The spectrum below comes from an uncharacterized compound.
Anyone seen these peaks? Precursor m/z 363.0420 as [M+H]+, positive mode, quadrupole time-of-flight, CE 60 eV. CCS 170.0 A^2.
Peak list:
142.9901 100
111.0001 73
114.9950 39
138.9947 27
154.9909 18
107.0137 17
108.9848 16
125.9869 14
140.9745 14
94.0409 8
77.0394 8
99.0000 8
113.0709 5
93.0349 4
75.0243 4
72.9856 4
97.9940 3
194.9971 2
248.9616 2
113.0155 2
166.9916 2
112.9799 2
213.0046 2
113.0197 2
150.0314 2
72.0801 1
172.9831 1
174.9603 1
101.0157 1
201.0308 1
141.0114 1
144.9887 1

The [M+H]+ assignment implies a neutral mass of 363.0420 - 1.0073 = 362.0347 Da.
Elemental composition C13H15ClN2O6S (+2.2 ppm, RDBE 7), picked from 167 formulas within 10 ppm.
Identify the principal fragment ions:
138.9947 C7H4ClO+, loss of C6H12N2O5S
113.0709 C5H9N2O+, loss of C8H7ClO5S
111.0001 C6H4Cl+, loss of C7H12N2O6S
99.0000 C5H4Cl+, loss of C8H12N2O6S
77.0394 C6H5+, loss of C7H11ClN2O6S; phenyl
Proposed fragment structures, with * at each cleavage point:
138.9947 *COc1ccc(*)cc1Cl
113.0709 *N1CC(=O)NC(C)C1
111.0001 *c1ccc(*)c(Cl)c1
Name: 2-{2-chloro-4-[(3-methyl-5-oxopiperazin-1-yl)sulfonyl]phenoxy}acetic acid; Formula: C13H15ClN2O6S; SMILES: CC1CN(S(=O)(=O)c2ccc(OCC(=O)O)c(Cl)c2)CC(=O)N1
This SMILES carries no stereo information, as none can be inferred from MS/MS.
